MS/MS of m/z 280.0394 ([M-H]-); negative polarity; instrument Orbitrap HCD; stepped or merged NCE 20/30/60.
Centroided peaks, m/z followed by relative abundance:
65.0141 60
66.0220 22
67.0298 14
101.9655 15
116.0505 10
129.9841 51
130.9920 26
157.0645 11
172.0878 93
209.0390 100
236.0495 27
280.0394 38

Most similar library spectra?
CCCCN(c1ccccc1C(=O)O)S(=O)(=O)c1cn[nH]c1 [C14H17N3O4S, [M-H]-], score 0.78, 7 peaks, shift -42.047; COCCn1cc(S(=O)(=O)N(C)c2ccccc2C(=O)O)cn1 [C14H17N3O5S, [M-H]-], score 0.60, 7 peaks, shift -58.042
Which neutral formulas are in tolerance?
C14H7F4NO (+1.1 ppm), C11H11N3O4S (-1.2 ppm), C19H7NO2 (-3.6 ppm), C10H9FN5O2P (-4.0 ppm); 24 CHNOPSFCl formulas within 5 ppm
Best-fit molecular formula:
C11H11N3O4S
Assigned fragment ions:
236.0495 C10H10N3O2S-, 129.9841 C3H2N2O2S-, 65.0141 C3HN2-
What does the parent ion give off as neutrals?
CO2 (carbon dioxide) to 236.0495
Proposed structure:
CN(c1ccccc1C(=O)O)S(=O)(=O)c1cn[nH]c1
